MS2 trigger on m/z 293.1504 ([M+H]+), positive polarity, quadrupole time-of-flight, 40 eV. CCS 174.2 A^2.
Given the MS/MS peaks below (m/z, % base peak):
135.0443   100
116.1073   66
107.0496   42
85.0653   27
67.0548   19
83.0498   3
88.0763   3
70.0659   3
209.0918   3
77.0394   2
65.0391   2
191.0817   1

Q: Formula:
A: C15H20N2O4
Q: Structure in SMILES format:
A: CN(C(=O)NCc1ccc(C(=O)O)cc1)C1CCOCC1
Q: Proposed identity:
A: 4-({[methyl(oxan-4-yl)carbamoyl]amino}methyl)benzoic acid
